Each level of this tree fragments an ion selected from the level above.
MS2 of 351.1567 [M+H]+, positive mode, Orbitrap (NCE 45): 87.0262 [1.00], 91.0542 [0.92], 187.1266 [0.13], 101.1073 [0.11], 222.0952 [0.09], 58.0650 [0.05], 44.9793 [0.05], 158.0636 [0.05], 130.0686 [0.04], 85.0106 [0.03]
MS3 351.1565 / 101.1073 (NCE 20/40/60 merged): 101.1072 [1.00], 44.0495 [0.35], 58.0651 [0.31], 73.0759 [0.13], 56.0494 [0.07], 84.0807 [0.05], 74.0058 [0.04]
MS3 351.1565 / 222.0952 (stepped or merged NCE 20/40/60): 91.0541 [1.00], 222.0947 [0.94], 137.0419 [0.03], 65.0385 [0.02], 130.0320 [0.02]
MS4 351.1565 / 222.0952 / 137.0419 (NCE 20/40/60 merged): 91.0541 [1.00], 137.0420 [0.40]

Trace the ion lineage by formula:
C18H27N2OS2+, minus C13H14OS2 gives C5H13N2+
C18H27N2OS2+, minus C6H11NS gives C12H16NOS+, minus C4H7NO gives C8H9S+
{"formula": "C18H26N2OS2", "name": "2-(benzylsulfanyl)-1-[4-(thiolan-3-yl)-1,4-diazepan-1-yl]ethan-1-one", "smiles": "O=C(CSCc1ccccc1)N1CCCN(C2CCSC2)CC1"}
